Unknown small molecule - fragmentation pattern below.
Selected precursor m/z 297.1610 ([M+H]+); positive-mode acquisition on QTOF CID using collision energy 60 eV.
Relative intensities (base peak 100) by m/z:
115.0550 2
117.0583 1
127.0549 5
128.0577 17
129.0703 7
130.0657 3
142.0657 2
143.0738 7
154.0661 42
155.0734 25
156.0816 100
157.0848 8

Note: [M+H]+ assumed; M = 297.1610 - 1.0073 = 296.1537 Da.
10 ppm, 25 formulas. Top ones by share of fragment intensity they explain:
C9H22FN6O2P +3.8 ppm, 87%
C18H20N2O2 +4.2 ppm, 89%
C8H18F2N8O2 +5.6 ppm, 89%
C10H24N4O4S +6.4 ppm, 80%
C11H17FN8O +9.4 ppm, 81%
Tie-break: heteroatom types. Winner C18H20N2O2 (+4.2 ppm, RDBE 10); runner-up C8H18F2N8O2 needs more element kinds.
Fragment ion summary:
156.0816 C11H10N+, loss of C7H11NO2
155.0734 C11H9N+, loss of C7H12NO2
154.0661 C11H8N+, loss of C7H13NO2
143.0738 C10H9N+, loss of C8H12NO2
127.0549 C10H7+, loss of C8H14N2O2
Substructures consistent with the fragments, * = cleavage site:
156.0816 *CCc1ccnc2ccccc12
155.0734 *CCc1ccnc2ccccc12
154.0661 *CCc1ccnc2ccccc12
143.0738 *Cc1ccnc2ccccc12
What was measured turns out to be O=C(CCc1ccnc2ccccc12)N1CC(O)(C2CC2)C1, i.e. C18H20N2O2.
